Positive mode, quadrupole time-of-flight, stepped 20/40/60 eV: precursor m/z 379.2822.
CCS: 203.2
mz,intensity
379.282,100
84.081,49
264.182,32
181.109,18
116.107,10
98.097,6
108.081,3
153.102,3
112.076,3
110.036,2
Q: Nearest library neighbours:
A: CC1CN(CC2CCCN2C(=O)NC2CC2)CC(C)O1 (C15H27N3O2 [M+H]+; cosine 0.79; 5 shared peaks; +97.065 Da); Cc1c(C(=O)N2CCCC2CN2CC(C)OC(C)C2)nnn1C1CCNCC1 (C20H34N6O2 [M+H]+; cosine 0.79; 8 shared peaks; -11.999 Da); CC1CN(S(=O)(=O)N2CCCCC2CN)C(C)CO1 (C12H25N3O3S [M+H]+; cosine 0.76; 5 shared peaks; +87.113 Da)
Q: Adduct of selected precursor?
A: [M+H]+
Q: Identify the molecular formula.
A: C19H34N6O2
Q: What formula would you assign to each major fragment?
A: 264.182 C13H22N5O+, 181.109 C8H13N4O+, 84.081 C5H10N+
Q: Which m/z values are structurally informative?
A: 84.081 = tetrahydropyridinium (piperidine type)
Q: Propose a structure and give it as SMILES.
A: Cc1c(C(=O)NCC(C)(C)N2CC(C)OC(C)C2)nnn1C1CCNCC1
